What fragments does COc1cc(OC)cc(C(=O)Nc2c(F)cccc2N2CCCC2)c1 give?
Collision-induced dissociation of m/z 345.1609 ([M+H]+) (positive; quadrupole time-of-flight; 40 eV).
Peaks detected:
above 30% of base peak: m/z 165.055 137.060 122.037
5-30%: m/z 107.050 77.039 109.065
below 5%: m/z 151.076 179.099 94.042 107.013 79.054
